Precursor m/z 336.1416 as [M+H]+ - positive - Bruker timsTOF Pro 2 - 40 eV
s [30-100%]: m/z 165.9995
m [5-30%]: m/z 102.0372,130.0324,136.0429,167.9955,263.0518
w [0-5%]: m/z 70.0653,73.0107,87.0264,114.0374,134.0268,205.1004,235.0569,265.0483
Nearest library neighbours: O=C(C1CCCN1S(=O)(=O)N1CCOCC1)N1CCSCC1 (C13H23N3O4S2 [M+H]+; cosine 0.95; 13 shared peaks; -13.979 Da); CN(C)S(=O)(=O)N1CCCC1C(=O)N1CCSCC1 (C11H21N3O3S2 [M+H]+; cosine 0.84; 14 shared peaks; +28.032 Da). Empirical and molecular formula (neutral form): C13H25N3O3S2. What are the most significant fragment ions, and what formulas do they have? 263.0518 C9H15N2O3S2+; 136.0429 C4H10NO2S+; 134.0268 C4H8NO2S+; 130.0324 C5H8NOS+; 102.0372 C4H8NS+. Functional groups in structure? amide; sulfonamide; thioether; pyrrolidine. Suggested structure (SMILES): CCN(CC)S(=O)(=O)N1CCCC1C(=O)N1CCSCC1. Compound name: N,N-diethyl-2-(thiomorpholine-4-carbonyl)pyrrolidine-1-sulfonamide.
